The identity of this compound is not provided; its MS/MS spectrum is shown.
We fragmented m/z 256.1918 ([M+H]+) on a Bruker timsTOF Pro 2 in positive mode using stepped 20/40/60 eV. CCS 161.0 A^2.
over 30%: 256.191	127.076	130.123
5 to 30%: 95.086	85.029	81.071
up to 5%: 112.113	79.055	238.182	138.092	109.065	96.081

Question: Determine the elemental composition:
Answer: C14H25NO3
Question: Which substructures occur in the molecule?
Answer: amide; alcohol; piperidine
Question: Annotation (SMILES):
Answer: CC1CC(CO)CCN1C(=O)CCC1CCCO1
Question: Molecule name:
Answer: 1-[(2S,4S)-4-(hydroxymethyl)-2-methylpiperidin-1-yl]-3-(oxolan-2-yl)propan-1-one
